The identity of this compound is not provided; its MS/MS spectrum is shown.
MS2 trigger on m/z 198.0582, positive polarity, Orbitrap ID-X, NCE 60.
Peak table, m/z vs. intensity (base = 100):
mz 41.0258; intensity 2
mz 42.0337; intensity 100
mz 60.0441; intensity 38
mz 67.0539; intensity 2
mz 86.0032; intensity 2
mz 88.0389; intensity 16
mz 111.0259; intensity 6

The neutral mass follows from [M+H]+ as 198.0582 - 1.0073 = 197.0509 Da.
Mass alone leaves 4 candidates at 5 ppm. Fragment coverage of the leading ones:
C9H11NO2S -0.6 ppm, 99%
C7H5F2N5 -1.9 ppm, 62%
C4H12ClN5S +3.7 ppm, 62%
C6H9F2NO4 +4.9 ppm, 95%
C9H11NO2S is favoured by the fragmentation data (-0.6 ppm; RDBE 5).
Working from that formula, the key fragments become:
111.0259 C6H7S+, loss of C3H5NO2
88.0389 C3H6NO2+, loss of C6H6S
60.0441 C2H6NO+, loss of C7H6OS
42.0337 C2H4N+, loss of C7H8O2S
These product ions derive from C(C(=O)O)N1CCc2sccc2C1, molecular formula C9H11NO2S.
